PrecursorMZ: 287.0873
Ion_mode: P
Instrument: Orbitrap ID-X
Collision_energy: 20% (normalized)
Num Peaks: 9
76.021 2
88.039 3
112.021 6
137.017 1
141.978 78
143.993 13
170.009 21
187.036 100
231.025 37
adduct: [M+H]+
neutral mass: 286.0810
candidate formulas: C10H20FO4PS (-1.3 ppm), C12H12F6O (+2.8 ppm), C12H18N2O2S2 (-3.3 ppm), C12H10N6O3 (-4.9 ppm); 20 CHNOPSFCl formulas within 5 ppm
formula: C12H18N2O2S2
fragments: 231.025 C8H11N2O2S2+; 187.036 C7H11N2S2+; 141.978 C5H4NS2+
neutral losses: C4H8 (butene) to 231.025, C5H8O2 (a Boc group, as isobutene + CO2) to 187.036
rdbe: 5
groups: carbamate, pyridine
smiles: S(SCCNC(=O)OC(C)(C)C)c1ccccn1
